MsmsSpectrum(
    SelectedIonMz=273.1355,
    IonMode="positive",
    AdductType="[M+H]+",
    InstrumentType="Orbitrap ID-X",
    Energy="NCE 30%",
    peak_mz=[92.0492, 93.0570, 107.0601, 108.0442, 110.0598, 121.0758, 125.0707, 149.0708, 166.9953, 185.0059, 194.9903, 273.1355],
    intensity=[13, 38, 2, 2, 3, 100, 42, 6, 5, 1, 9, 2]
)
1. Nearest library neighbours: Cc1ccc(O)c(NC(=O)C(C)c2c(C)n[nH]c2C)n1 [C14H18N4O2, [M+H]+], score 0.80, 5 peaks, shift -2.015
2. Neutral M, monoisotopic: 272.1273
3. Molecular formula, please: C14H16N4O2
4. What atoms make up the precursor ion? C14H17N4O2+
5. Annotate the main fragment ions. 149.0708 C8H9N2O+, 125.0707 C6H9N2O+, 121.0758 C7H9N2+, 93.0570 C6H7N+, 92.0492 C6H6N+
6. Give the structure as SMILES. O=C(NOCc1cccnc1)C1CCCc2cn[nH]c21
